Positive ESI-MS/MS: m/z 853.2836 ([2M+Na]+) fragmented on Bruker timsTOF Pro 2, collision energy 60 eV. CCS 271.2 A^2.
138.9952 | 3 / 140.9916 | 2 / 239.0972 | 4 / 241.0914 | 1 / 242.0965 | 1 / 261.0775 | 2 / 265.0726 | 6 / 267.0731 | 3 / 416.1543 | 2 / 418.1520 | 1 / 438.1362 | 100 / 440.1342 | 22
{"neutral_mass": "415.1463", "formula": "C22H23ClFN3O2", "smiles": "O=C(NC1CC1c1cccc(F)c1)N1CCCN(C(=O)c2ccc(Cl)cc2)CC1"}
